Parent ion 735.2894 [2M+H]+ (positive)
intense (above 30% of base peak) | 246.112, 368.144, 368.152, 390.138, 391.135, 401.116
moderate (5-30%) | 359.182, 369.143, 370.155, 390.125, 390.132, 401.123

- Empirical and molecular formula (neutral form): C21H21NO5
- Annotate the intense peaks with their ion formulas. 246.112 C14H16NO3+
- RDBE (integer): 12
- Putative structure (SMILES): O=C(O)c1ccc(CCC(=O)N2CCCC2c2ccc3c(c2)OCO3)cc1
- Which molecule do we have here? 4-{3-[2-(1,3-dioxaindan-5-yl)pyrrolidin-1-yl]-3-oxopropyl}benzoic acid
- Instrument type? Bruker timsTOF Pro 2
- CE: 40 eV
- Collision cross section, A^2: 250.8
